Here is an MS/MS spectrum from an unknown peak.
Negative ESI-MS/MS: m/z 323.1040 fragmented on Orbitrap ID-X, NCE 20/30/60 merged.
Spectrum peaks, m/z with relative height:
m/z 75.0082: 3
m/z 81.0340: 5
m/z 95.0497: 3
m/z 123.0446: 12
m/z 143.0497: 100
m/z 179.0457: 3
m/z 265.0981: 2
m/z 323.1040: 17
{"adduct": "[M-H]-", "formula": "C18H16N2O4", "smiles": "Cc1occc1C(=O)NNC(=O)COc1ccc2ccccc2c1"}
